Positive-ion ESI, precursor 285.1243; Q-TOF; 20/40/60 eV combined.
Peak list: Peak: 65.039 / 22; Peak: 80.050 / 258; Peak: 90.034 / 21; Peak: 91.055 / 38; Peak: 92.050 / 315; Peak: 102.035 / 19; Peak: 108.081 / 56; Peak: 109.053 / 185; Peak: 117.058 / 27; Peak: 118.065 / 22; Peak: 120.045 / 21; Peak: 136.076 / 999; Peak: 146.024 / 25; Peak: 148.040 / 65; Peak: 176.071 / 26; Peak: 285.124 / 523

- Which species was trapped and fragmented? [M+H]+
- Fragment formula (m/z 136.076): C8H10NO+
- Precursor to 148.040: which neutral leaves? C8H11NO
- Which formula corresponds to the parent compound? C16H16N2O3
- Report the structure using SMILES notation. O=c1cc(C)ccn1CCOc1ccc(C#N)cc1OC
